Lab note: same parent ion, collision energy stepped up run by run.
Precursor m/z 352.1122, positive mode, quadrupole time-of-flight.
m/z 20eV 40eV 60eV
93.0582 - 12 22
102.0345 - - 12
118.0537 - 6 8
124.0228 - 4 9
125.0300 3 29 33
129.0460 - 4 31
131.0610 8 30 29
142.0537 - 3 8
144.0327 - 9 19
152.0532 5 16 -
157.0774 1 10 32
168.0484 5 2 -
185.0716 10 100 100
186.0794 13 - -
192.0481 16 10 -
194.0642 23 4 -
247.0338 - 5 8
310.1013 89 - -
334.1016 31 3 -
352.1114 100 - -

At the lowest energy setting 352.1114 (C19H18N3O2S+) is the base peak; at the highest, 185.0716 (C11H9N2O+) is.
1. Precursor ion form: [M+H]+
2. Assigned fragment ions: 334.1016 C19H16N3OS+, 310.1013 C17H16N3OS+, 194.0642 C10H12NOS+, 192.0481 C10H10NOS+, 186.0794 C11H10N2O+, 185.0716 C11H9N2O+, 157.0774 C10H9N2+, 152.0532 C8H10NS+
3. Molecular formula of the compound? C19H17N3O2S
4. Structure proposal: C(C)(=O)Nc1ccc(SC2CCN(c3ccc(C#N)cc3)C2=O)cc1
5. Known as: N-(4-{[1-(4-cyanophenyl)-2-oxopyrrolidin-3-yl]sulfanyl}phenyl)acetamide
